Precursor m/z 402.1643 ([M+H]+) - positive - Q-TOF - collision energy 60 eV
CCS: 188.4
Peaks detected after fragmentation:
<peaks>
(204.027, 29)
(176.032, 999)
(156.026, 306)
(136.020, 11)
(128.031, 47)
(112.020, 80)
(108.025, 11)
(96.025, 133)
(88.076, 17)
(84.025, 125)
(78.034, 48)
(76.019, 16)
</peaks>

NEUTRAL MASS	401.1562
FORMULA	C18H22F3N3O4
GROUPS	amide; pyridine; morpholine; pyrrolidine; trifluoromethyl
SMILES	CC1CN(C(=O)c2ncccc2OCC(F)(F)F)CC1C(=O)N1CCOCC1
